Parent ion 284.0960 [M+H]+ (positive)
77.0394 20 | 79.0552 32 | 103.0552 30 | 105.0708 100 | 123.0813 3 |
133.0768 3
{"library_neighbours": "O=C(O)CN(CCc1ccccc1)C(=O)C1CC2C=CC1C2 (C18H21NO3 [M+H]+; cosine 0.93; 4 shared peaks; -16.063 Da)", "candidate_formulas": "C13H17NO4S (+3.2 ppm), C6H12ClF2N9 (+5.3 ppm), C9H17NO9 (-5.7 ppm); 25 CHNOPSFCl formulas within 10 ppm", "formula": "C13H17NO4S", "groups": "carboxylic acid; sulfonamide; benzene ring; pyrrolidine", "smiles": "CCc1cccc(S(=O)(=O)N2CCC(C(=O)O)C2)c1", "instrument": "Bruker timsTOF Pro 2", "collision_energy": "40 eV", "ccs": "160.8"}
